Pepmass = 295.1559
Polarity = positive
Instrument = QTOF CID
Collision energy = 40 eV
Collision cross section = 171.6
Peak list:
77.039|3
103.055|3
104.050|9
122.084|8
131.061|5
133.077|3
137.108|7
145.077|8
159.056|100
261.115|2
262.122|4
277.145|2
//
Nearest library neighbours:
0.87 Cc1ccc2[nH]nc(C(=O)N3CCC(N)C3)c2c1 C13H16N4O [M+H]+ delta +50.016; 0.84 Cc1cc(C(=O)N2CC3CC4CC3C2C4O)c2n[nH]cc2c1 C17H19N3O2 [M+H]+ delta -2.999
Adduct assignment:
[M+H]+
Neutral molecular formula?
C17H18N4O
Formula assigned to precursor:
C17H19N4O+
SMILES:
Cc1ccc2[nH]nc(C(=O)Nc3ccccc3N(C)C)c2c1
Which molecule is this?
N-[2-(dimethylamino)phenyl]-5-methyl-1H-indazole-3-carboxamide
